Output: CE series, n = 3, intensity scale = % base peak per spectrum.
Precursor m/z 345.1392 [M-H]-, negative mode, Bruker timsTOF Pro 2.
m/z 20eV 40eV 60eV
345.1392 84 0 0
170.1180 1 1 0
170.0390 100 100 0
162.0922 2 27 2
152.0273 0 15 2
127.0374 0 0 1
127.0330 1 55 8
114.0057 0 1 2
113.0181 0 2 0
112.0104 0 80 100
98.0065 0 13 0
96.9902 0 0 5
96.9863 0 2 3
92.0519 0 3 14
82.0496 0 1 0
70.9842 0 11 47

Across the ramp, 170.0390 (C6H8N3OS-) is the base peak at the low end and 112.0104 (C4H4N2S-) at the high end.
{"formula": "C17H22N4O2S", "smiles": "c1cc(NC(=O)CCC)ccc1CNC(=O)c1c(C)nsc1NC", "name": "N-[(4-butanamidophenyl)methyl]-3-methyl-5-(methylamino)-1,2-thiazole-4-carboxamide"}
